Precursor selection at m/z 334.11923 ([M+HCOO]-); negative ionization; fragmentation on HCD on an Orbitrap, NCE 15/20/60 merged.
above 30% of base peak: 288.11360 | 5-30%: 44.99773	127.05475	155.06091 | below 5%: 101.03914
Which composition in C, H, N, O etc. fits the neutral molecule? C18H15N3O. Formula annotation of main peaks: 288.11360 C18H14N3O-; 155.06091 C10H7N2-. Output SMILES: O=C(NCc1ccccc1)c1cnnc(-c2ccccc2)c1.
